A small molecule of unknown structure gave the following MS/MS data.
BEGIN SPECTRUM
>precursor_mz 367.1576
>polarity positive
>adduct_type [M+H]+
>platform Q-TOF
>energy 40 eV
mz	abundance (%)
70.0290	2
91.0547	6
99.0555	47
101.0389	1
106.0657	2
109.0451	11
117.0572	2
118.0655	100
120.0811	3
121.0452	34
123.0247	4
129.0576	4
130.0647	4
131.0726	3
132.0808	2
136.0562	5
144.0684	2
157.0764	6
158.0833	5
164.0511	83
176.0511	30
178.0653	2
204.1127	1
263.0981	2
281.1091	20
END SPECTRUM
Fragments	164.0511 C9H7FNO+; 118.0655 C8H8N+; 99.0555 C4H7N2O+
Formula	C20H19FN4O2
Smiles	O=C1NCCN1Cc1ccccc1NCc1ncc(-c2cccc(F)c2)o1
